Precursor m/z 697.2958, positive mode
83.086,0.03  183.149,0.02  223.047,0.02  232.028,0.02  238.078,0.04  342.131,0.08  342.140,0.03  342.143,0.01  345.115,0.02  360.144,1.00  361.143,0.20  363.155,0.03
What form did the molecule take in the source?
[2M+Na]+
Which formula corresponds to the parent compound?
C18H19N5O2
Enter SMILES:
COc1ccccc1-c1c[nH]cc1C(=O)NCCNc1ncccn1
What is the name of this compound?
4-(2-methoxyphenyl)-N-{2-[(pyrimidin-2-yl)amino]ethyl}-1H-pyrrole-3-carboxamide
Which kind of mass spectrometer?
Bruker timsTOF Pro 2
Energy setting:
60 eV
CCS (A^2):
252.7
